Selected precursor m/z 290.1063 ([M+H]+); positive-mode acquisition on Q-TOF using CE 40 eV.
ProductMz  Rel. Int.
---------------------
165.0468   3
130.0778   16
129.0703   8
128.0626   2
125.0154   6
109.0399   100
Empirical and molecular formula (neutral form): C15H16ClN3O
SMILES: Cn1cc(C(=O)N2CCCC2c2ccc(Cl)cc2)cn1
Compound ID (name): 4-[2-(4-chlorophenyl)pyrrolidine-1-carbonyl]-1-methyl-1H-pyrazole
